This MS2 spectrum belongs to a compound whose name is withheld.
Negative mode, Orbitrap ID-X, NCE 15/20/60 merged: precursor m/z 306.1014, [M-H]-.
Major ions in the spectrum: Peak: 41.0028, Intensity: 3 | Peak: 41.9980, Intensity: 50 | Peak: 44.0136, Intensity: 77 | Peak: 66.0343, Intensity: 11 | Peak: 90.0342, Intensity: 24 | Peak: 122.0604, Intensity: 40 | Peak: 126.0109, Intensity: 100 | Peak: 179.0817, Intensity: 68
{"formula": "C15H18ClN3O2", "smiles": "Cn1cccc1C(O)CCNC(=O)Nc1ccccc1Cl"}
